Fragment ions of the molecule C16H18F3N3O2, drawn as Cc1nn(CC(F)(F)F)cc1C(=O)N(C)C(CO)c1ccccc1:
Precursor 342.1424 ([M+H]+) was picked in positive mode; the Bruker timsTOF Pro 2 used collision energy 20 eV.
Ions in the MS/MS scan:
[120.0818:11] [121.0658:15] [191.0435:21] [C7H6F3N2O+] [222.0857:100] [C8H11F3N3O+] [342.1434:13] [C16H19F3N3O2+]
Ion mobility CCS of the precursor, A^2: 175.5
